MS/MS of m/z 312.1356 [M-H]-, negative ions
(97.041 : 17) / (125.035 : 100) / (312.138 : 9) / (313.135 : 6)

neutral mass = 313.1426
candidate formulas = C17H19N3O3 (+0.8 ppm), C10H16FN9O2 (+5.7 ppm), C13H25ClFNO4 (-8.7 ppm); 36 CHNOPSFCl formulas within 10 ppm
formula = C17H19N3O3
smiles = Cn1nc(C(=O)O)cc1C(=O)NC1CC(C)(c2ccccc2)C1
name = 1-methyl-5-[(3-methyl-3-phenylcyclobutyl)carbamoyl]-1H-pyrazole-3-carboxylic acid
instrument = Bruker timsTOF Pro 2
collision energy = 20 eV
ccs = 190.2
